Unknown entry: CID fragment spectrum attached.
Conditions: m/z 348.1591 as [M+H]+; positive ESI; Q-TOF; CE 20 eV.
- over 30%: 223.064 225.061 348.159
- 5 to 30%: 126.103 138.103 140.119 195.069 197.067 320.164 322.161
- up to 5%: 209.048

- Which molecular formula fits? C17H22ClN5O
- Title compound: 3-(2-chlorophenyl)-4-[(5-methyl-4-propyl-4H-1,2,4-triazol-3-yl)methyl]piperazin-2-one
- Structure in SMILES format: CCCn1c(C)nnc1CN1CCNC(=O)C1c1ccccc1Cl
